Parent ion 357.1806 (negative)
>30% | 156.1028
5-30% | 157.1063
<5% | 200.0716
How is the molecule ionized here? [M-H]-
Q: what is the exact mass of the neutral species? 358.1893
Which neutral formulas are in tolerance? C16H30F3O3P (-1.6 ppm), C20H26N2O4 (-3.9 ppm), C13H28F2N4O3S (+8.0 ppm); 53 CHNOPSFCl formulas within 10 ppm
Formula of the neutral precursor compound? C20H26N2O4
Which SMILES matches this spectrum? O=C(O)CCC1CCCN(C(=O)Cc2ccc(N3CCCC3=O)cc2)C1
MS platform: Bruker timsTOF Pro 2
Energy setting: 40 eV
Collision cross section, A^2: 194.3
